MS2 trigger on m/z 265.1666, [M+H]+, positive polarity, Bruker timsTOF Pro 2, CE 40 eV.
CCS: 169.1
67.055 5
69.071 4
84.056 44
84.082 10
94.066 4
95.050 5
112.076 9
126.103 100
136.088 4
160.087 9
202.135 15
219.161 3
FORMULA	C13H20N4O2
FRAGMENTS	202.135 C12H16N3+; 126.103 C6H12N3+; 112.076 C6H10NO+; 84.082 C5H10N+; 84.056 C3H6N3+
GROUPS	amide; lactam; pyrazole
SMILES	CC(C)c1cc(NC(=O)C2CCCCC(=O)N2)[nH]n1
